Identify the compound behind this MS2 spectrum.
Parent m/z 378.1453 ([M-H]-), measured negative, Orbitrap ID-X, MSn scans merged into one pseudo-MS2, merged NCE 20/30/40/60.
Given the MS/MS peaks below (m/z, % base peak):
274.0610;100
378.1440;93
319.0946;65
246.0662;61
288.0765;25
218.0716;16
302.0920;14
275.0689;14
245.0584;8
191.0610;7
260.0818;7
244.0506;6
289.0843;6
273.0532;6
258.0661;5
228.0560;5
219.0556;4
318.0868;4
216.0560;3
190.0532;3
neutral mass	379.1532
precursor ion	C21H20N3O4-
fragments	302.0920 C18H12N3O2-; 288.0765 C17H10N3O2-; 274.0610 C16H8N3O2-; 260.0818 C16H10N3O-; 246.0662 C15H8N3O-
formula	C21H21N3O4
rdbe	13
class	Diazanaphthalenes / Benzodiazines
groups	alcohol; methoxy; aniline nitrogen; benzene ring; pyrimidine; alkyne
smiles	C#Cc1cccc(Nc2ncnc3cc(OCCOC)c(OCCO)cc23)c1
